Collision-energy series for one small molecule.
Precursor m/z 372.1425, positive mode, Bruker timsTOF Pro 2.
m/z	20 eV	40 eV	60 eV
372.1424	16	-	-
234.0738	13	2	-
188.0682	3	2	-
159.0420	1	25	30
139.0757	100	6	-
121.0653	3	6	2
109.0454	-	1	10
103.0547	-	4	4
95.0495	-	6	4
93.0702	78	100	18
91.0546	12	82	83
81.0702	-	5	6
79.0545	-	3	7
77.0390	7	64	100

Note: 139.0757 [C8H11O2+] is the top peak at low CE, replaced by 77.0390 [C6H5+] once the energy is high.
Fragmented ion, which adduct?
[M+H]+
Molecular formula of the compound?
C18H20F3NO4
Inferred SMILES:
O=C(O)CN(Cc1ccc(C(F)(F)F)cc1)C(=O)C1CC12CCOCC2
Identify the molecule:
2-(1-{6-oxaspiro[2.5]octan-1-yl}-N-{[4-(trifluoromethyl)phenyl]methyl}formamido)acetic acid
